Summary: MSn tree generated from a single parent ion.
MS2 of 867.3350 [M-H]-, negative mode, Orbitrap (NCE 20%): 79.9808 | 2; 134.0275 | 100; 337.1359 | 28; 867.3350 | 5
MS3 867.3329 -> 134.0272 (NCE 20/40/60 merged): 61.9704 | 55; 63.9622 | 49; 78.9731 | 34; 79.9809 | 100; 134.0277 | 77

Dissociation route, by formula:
C40H51F4N6O9S- -(C36H43F4N5O7)-> C4H8NO2S-
{"formula": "C40H52F4N6O9S", "name": "Voxilaprevir", "smiles": "c12ccc(OC)cc1nc1c(n2)C(F)(F)CCCCC2CC2OC(=O)NC(C(C)(C)C)C(=O)N2CC(O1)C(CC)C2C(=O)NC1(C(=O)NS(=O)(=O)C2(C)CC2)CC1C(F)F"}
